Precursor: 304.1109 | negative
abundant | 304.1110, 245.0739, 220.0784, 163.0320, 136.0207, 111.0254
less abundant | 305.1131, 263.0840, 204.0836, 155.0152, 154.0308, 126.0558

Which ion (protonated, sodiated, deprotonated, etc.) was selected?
[M-H]-
Elemental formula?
C15H16FN3O3
Assign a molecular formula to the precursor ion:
C15H15FN3O3-
Any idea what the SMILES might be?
Cc1noc(C2CCCCN2C(=O)c2cc(F)ccc2O)n1
MS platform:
Bruker timsTOF Pro 2
Energy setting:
20/40/60 eV combined
Collision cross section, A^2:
170.8
